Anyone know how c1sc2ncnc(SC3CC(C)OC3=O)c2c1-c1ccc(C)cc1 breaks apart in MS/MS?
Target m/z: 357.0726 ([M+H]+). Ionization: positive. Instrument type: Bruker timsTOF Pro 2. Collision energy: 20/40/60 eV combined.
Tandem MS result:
{"msms": [[357.073, 100, "C18H17N2O2S2+"], [257.021, 89, "C13H9N2S2+"], [259.029, 28], [225.049, 15, "C13H9N2S+"], [285.051, 11, "C15H13N2S2+"], [311.067, 9, "C17H15N2S2+"], [339.062, 9, "C18H15N2OS2+"], [251.064, 8], [242.001, 6], [224.044, 6, "C10H12N2S2+"], [154.066, 5], [252.073, 5], [198.038, 5], [313.076, 4], [277.079, 4], [227.059, 3]]}
CCS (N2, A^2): 177.8
